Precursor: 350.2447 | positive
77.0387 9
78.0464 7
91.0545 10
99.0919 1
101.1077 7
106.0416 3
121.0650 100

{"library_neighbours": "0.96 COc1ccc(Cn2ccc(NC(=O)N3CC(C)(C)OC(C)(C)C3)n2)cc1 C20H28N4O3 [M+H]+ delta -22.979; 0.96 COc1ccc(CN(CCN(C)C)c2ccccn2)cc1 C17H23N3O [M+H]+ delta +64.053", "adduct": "[M+H]+", "neutral_mass": "349.2365", "formula": "C19H31N3O3", "groups": "amide; methoxy; tertiary amine; benzene ring; piperazine", "smiles": "COc1ccc(COCC(=O)NCC(C)(C)N2CCN(C)CC2)cc1", "instrument": "Bruker timsTOF Pro 2", "collision_energy": "60 eV", "ccs": "186.3"}
